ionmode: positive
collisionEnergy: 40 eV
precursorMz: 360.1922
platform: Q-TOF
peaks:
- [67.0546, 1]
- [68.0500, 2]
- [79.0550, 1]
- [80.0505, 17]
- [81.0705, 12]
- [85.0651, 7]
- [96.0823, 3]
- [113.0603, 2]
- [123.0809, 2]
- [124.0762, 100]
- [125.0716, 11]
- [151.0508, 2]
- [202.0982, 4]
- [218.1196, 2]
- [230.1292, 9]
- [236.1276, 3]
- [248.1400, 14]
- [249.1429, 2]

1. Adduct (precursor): [M+H]+
2. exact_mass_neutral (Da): 359.1845
3. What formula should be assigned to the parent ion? C19H26N3O4+
4. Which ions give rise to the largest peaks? 248.1400 C13H18N3O2+; 125.0716 C6H9N2O+; 124.0762 C7H10NO+; 81.0705 C6H9+; 80.0505 C5H6N+
5. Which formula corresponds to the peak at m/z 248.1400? C13H18N3O2+
6. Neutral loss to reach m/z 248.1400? C6H8O2
7. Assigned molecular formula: C19H25N3O4
8. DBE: 9
9. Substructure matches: amide, methoxy, pyridine, pyrrolidine
10. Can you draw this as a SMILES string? COc1ccc(NC(=O)C2CC3CCC2N3C(=O)C2CCOCC2)cn1
